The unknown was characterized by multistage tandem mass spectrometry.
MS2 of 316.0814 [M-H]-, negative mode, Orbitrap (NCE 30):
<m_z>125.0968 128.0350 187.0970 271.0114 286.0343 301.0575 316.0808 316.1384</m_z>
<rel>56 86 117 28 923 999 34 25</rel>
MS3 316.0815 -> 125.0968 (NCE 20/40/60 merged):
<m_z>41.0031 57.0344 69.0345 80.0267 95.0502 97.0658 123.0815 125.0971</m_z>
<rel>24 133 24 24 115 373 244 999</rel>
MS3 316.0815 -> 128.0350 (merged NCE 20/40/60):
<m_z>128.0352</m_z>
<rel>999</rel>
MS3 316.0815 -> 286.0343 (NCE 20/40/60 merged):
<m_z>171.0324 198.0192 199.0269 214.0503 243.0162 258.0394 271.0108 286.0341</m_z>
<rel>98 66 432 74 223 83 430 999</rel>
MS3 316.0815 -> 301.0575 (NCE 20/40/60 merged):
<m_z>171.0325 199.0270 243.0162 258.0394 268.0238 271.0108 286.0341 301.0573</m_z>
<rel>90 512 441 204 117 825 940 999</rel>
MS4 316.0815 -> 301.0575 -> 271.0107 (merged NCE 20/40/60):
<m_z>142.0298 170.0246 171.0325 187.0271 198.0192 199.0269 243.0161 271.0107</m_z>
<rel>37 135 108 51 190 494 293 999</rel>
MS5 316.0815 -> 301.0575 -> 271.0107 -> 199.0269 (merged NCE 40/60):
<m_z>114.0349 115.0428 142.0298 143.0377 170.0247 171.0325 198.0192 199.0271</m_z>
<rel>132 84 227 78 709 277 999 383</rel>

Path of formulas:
C16H14NO6- -(C2H6)-> C14H8NO6-
C16H14NO6- -(CH3)-> C15H11NO6- -(C2H6)-> C13H5NO6-
Formula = C16H15NO6
Np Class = Alkaloids / Anthranilic acid alkaloids
Smiles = COc1c(O)ccc2c(=O)c3c(O)cc(O)c(OC)c3n(C)c12
Name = buxifoliadine-H
